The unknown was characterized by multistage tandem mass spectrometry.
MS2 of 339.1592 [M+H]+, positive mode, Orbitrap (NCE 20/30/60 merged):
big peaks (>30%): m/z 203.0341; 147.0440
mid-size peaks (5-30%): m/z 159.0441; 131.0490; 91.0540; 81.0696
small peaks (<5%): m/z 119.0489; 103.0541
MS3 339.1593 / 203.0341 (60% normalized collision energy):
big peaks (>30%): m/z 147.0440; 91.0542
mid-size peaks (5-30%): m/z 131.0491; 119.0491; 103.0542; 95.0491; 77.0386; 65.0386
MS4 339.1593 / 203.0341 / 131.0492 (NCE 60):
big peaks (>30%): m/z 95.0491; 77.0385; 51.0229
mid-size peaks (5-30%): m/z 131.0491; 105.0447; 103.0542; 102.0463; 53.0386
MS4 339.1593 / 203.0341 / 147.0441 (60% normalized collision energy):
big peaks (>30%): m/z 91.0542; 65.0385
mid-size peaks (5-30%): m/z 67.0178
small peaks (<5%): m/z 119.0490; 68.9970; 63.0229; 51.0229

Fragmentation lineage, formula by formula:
C21H23O4+, minus C10H16 gives C11H7O4+, minus C2O2 gives C9H7O2+
formula: C21H22O4
class: Prenol lipids / Terpene lactones
smiles: CC(C)=CCCC(C)=CCOc1c2ccoc2cc2oc(=O)ccc12
name: Bergamottin
reported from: Tetradium daniellii, Glehnia littoralis, Citrus hystrix, Hansenia weberbaueriana, among others
